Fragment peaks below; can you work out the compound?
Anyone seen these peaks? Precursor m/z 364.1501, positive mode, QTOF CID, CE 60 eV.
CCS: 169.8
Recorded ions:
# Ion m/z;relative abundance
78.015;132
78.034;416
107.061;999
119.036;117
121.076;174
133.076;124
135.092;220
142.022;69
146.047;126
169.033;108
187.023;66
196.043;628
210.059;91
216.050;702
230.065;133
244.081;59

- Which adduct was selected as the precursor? [M+H]+
- Predicted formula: C16H16F3N7
- Annotation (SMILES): c12nc[nH]c1nc(C(F)(F)F)nc2N1CCCN(c2ccccn2)CC1
